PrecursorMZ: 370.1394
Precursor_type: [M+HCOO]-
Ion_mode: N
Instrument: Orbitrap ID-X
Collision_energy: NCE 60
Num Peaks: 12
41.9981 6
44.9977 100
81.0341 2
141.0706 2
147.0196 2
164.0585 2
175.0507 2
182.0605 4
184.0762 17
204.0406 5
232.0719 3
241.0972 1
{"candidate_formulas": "C12H20N7O2P (-1.3 ppm), C14H23F3NO2P (-2.0 ppm), C12H24ClN3O5 (+2.3 ppm), C15H23ClF3NO (-2.6 ppm), C18H19N3O3 (-4.4 ppm); 21 CHNOPSFCl formulas within 5 ppm", "formula": "C18H19N3O3", "class": "Organoheterocyclic compounds > Pyridines and derivatives > Pyridinecarboxylic acids and derivatives", "groups": "amide; benzene ring; pyridine", "smiles": "CNC(=O)c1cc(C(=O)NC2CC2)cn(Cc2ccccc2)c1=O"}
